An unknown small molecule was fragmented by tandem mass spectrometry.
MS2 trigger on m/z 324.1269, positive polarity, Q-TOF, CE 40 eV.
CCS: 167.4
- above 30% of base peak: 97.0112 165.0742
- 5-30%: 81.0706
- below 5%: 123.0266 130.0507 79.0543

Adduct [M+H]+ -> M = 324.1269 - 1.0073 = 323.1196 Da
Q: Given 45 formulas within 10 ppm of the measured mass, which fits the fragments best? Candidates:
C16H21NO4S +1.5 ppm, 100%
C17H17N5S -2.6 ppm, 100%
C11H16F3N5O3 -2.8 ppm, 100%
C13H19F2NO6 +4.9 ppm, 100%
C16H22ClN3S -8.3 ppm, 100%
C16H21NO4S or C17H17N5S? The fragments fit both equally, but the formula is C16H21NO4S (+1.5 ppm, RDBE 7).
Sub-formulas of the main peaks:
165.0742 C10H13S+, loss of C6H9NO4
123.0266 C7H7S+, loss of C9H15NO4
97.0112 C5H5S+, loss of C11H17NO4
81.0706 C6H9+, loss of C10H13NO4S
Verdict: C(=O)(N1CCOC(C(=O)O)C1)C1(c2cccs2)CCCCC1 (formula C16H21NO4S).
